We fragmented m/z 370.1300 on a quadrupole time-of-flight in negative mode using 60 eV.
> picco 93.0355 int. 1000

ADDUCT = [M-H]-
CANDIDATE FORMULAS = C20H21NO6 (+1.0 ppm), C12H19FN9O2P (-2.9 ppm), C14H22FN7S2 (+2.9 ppm), C16H22F5NOS (+8.2 ppm); 82 CHNOPSFCl formulas within 10 ppm
FORMULA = C20H21NO6
FRAGMENTS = 93.0355 C6H5O-
SMILES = O=C(O)C1CN(C(=O)c2ccccc2OCCOc2ccccc2)CCO1
